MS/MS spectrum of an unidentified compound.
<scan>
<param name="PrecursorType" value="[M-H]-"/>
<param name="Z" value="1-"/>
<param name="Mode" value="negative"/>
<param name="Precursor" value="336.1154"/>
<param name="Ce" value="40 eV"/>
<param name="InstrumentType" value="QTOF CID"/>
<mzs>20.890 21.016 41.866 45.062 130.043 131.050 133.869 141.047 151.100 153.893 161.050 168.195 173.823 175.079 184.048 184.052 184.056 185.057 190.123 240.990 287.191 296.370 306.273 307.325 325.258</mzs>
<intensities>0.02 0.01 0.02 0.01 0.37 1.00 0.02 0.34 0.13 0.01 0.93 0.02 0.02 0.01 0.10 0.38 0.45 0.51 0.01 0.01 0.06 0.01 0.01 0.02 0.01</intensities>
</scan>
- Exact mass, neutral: 337.1227
- Proposed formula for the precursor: C19H15FN3O2-
- Assign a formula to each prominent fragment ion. 184.052 C10H6N3O-; 131.050 C9H7O-
- Note: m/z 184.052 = C10H6N3O-
- To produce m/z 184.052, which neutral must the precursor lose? C9H9FO
- Give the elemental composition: C19H16FN3O2
- Rings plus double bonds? 13
- Groups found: amide; phenol; benzene ring; pyrazole; aryl fluoride
- Enter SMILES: O=C(NC1CCc2ccc(O)cc21)c1c[nH]nc1-c1ccccc1F
- Proper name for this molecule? 3-(2-fluorophenyl)-N-(6-hydroxy-2,3-dihydro-1H-inden-1-yl)-1H-pyrazole-4-carboxamide
